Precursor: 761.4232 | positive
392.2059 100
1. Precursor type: [2M+Na]+
2. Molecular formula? C20H27N5O2
3. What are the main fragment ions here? 392.2059 C20H27N5NaO2+
4. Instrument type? Bruker timsTOF Pro 2
5. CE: stepped 20/40/60 eV
6. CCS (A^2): 274.2
